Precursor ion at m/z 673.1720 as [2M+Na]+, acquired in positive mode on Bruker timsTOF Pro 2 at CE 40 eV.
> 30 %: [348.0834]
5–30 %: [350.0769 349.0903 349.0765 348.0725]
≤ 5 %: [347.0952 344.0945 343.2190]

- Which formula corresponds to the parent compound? C14H19N3O2S2
